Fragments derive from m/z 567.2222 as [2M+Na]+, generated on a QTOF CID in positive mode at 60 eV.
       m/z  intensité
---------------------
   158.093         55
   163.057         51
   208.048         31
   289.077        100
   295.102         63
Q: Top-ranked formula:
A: C15H16N2O3
Q: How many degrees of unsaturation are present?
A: 9
